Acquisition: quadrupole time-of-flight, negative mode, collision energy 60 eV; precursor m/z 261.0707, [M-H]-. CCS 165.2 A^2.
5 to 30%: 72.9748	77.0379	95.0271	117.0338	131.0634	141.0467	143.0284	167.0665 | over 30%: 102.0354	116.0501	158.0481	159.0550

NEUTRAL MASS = 262.0776
PRECURSOR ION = C13H13N2O2S-
FORMULA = C13H14N2O2S
GROUPS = amide; thioether; benzene ring
SMILES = CSCCC(=O)Nc1nc(-c2ccccc2)co1
